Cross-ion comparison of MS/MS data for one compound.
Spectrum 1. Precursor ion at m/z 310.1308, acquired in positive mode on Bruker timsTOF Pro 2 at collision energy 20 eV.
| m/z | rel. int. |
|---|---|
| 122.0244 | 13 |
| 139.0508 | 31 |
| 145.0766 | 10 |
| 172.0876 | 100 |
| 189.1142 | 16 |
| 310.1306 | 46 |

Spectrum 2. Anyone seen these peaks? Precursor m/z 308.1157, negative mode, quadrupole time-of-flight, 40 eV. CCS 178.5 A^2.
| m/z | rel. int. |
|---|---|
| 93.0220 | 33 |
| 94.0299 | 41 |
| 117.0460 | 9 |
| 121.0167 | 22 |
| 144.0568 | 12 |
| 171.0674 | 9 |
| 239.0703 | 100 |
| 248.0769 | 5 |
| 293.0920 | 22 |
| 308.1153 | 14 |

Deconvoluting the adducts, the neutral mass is 309.1235 from 310.1308 as [M+H]+, 309.1230 from 308.1157 as [M-H]-.
MolecularFormula: C16H15N5O2
Key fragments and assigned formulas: from the [M+H]+ precursor, 189.1142 C10H13N4+, 172.0876 C10H10N3+, 139.0508 C6H7N2O2+, 122.0244 C6H4NO2+
SMILES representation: CC(NC(=O)c1cnccc1O)c1ccc(-n2cncn2)cc1
Name: 4-hydroxy-N-{1-[4-(1H-1,2,4-triazol-1-yl)phenyl]ethyl}pyridine-3-carboxamide
